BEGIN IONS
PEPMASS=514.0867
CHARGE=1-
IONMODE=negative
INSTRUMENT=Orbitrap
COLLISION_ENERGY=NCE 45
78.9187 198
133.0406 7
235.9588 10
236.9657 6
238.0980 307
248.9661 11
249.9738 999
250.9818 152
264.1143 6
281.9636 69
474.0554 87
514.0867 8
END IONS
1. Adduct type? [M-H]-
2. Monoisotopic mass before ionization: 515.0957
3. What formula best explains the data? C26H22BrN5O2
4. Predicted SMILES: C#CCN(Cc1cc2c(=O)nc(C)[nH]c2cc1Br)c1ccc(C(=O)NCc2cccnc2)cc1
